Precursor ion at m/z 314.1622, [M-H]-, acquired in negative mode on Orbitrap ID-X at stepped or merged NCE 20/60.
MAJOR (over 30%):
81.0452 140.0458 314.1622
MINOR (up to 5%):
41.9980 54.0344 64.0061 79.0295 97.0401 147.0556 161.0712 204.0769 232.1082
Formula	C16H21N5O2
Smiles	C1C2CCC(CC1n1cc(C)cn1)N2c1cc(=O)n(C)c(=O)[nH]1
